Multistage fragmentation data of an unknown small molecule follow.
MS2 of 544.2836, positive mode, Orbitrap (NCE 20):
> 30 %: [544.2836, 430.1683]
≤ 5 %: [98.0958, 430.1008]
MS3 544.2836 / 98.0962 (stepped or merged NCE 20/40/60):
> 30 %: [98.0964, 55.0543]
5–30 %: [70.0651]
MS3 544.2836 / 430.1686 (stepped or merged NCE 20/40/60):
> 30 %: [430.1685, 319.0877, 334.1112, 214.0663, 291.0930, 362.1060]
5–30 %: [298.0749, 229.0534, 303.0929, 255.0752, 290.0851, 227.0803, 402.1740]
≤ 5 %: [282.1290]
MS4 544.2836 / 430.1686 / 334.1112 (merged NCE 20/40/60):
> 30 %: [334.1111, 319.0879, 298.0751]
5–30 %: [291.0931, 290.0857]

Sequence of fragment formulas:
C27H36F2N7O3+, minus C21H24F2N6O3 gives C6H12N+
C27H36F2N7O3+, minus C6H14N2 gives C21H22F2N5O3+, minus C6H8O gives C15H14F2N5O2+
- Ionized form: [M+H]+
- Provide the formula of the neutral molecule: C27H35F2N7O3
- Proposed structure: COc1cc(C(=O)NC2CCN(C)CC2)ccc1Nc1ncc2c(n1)N(C1CCCC1)CC(F)(F)C(=O)N2C
